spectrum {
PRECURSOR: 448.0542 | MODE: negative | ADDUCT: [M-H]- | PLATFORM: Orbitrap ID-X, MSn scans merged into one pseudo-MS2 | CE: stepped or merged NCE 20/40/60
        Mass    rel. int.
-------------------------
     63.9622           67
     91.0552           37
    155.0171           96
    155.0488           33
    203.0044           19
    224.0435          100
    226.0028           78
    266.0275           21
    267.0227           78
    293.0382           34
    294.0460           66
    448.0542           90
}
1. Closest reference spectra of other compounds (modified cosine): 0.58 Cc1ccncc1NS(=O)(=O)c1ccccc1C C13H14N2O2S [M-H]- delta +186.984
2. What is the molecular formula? C18H13F6N3O2S
3. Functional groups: aniline nitrogen, sulfonamide, benzene ring, pyrazole, trifluoromethyl
4. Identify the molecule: Pyr10
5. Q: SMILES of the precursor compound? C(F)(F)(F)c1cc(C(F)(F)F)n(-c2ccc(NS(=O)(=O)c3ccc(C)cc3)cc2)n1
